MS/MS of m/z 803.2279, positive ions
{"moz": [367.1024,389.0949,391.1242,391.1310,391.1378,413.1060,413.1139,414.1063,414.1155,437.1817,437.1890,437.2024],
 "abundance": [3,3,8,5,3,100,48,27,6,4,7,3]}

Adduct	[2M+Na]+
Neutral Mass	390.1191
Formula	C20H17F3N2O3
Groups	amide; methoxy; nitrile; benzene ring; trifluoromethyl
Name	rac-(2R,3R)-N-[(4-cyano-3-methoxyphenyl)methyl]-2-(trifluoromethyl)-3,4-dihydro-2H-1-benzopyran-3-carboxamide
Smiles	COc1cc(CNC(=O)C2Cc3ccccc3OC2C(F)(F)F)ccc1C#N
Instrument	Bruker timsTOF Pro 2
Collision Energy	40 eV
Ccs	265.9
